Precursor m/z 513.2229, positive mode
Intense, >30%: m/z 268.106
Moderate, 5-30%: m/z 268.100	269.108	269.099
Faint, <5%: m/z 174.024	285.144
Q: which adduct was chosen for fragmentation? [2M+Na]+. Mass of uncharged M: 245.1164. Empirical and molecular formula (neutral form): C13H15N3O2. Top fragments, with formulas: 268.106 C13H15N3NaO2+. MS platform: Bruker timsTOF Pro 2. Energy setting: 40 eV. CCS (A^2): 212.0.
